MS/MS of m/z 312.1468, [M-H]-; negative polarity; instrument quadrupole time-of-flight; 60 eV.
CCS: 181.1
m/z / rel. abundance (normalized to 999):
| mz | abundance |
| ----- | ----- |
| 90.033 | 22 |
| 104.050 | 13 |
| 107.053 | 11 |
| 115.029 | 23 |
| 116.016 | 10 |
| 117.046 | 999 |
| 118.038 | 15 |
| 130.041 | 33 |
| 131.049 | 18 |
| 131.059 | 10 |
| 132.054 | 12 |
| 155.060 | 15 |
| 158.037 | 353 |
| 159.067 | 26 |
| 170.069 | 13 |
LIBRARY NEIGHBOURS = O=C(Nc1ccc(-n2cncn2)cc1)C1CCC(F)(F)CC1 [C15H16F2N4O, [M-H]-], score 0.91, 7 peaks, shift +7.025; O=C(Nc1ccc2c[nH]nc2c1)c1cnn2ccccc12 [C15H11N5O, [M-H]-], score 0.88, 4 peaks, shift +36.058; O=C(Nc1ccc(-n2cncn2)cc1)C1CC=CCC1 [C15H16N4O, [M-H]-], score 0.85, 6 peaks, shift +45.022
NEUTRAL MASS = 313.1539
FORMULA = C16H19N5O2
SMILES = C=C(C)CN(CC)C(=O)C(=O)Nc1ccc(-n2cncn2)cc1
NAME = N-ethyl-N-(2-methylprop-2-en-1-yl)-N'-[4-(1H-1,2,4-triazol-1-yl)phenyl]ethanediamide
